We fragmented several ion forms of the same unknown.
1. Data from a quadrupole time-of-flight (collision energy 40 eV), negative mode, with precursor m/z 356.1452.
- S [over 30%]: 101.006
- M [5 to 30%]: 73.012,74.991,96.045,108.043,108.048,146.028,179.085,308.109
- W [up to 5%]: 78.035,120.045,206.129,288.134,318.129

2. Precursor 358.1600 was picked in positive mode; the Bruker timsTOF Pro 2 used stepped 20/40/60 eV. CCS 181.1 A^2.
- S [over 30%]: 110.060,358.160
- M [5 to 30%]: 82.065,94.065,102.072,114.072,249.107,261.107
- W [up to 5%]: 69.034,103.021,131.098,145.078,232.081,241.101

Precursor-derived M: 357.1525 from 356.1452 as [M-H]-, 357.1527 from 358.1600 as [M+H]+.
1. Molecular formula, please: C16H24FN3O3S
2. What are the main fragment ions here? from the [M-H]- precursor, 308.109 C14H18N3O3S-, 101.006 C4H5OS-, 96.045 C5H6NO-, 74.991 C2H3OS-, 73.012 C3H5S-
3. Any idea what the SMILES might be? C1C(F)CN(Cc2nc(C)c(C)o2)C1CNC(=O)C1(O)CCSC1
